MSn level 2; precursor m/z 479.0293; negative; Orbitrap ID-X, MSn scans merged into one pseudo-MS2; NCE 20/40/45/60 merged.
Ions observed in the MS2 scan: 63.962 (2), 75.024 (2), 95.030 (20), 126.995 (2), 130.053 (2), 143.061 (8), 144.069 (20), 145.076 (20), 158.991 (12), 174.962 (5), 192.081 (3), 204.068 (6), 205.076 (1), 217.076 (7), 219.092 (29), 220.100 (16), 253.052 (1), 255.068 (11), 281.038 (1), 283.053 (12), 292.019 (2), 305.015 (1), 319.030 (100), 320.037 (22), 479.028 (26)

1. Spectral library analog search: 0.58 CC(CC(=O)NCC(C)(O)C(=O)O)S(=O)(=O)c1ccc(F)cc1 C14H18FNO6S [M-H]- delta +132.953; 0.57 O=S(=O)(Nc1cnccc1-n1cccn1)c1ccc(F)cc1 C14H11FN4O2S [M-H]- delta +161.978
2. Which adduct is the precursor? [M-H]-
3. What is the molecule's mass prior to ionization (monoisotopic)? 480.0381
4. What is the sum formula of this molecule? C21H18ClFN2O4S2
5. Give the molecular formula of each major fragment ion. 145.076 C9H9N2-, 144.069 C9H8N2-, 143.061 C9H7N2-, 95.030 C6H4F-
6. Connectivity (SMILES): O=S(=O)(Nc1ccc2c(c1)N(S(=O)(=O)c1ccc(F)cc1)CCC2)c1ccccc1Cl
